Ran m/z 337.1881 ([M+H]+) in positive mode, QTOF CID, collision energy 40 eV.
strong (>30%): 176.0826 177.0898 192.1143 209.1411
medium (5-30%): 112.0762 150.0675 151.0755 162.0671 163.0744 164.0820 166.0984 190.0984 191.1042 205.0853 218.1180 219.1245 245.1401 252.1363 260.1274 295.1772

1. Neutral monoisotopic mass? 336.1798
2. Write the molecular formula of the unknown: C16H24N4O4
3. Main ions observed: 150.0675 C7H8N3O+, 112.0762 C6H10NO+
4. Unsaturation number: 7
5. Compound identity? N-[2-(4-acetylpiperazin-1-yl)-6-methoxypyridin-3-yl]-2-methoxypropanamide
6. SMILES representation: COc1ccc(NC(=O)C(C)OC)c(N2CCN(C(C)=O)CC2)n1
